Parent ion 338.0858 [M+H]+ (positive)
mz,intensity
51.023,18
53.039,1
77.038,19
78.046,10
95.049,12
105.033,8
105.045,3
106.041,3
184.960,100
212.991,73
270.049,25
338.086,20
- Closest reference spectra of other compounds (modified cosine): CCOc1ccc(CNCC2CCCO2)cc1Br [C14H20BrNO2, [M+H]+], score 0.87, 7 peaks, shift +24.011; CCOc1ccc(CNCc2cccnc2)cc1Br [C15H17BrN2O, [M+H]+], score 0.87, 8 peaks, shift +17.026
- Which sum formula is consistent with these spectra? C15H20BrN3O
- Identify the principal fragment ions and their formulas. 270.049 C12H17BrNO+, 212.991 C9H10BrO+, 184.960 C7H6BrO+, 77.038 C6H5+, 51.023 C4H3+
- Which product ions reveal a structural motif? 77.038 = phenyl
- Structural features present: secondary amine; benzene ring; imidazole; aryl bromide
- Best-matching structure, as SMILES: CCOc1ccc(CNCCCn2ccnc2)cc1Br
- Name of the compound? N-(3-bromo-4-ethoxybenzyl)-3-(1H-imidazol-1-yl)propan-1-amine
- MS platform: Orbitrap ID-X, MSn scans merged into one pseudo-MS2
- CE: merged NCE 20/30/40/60
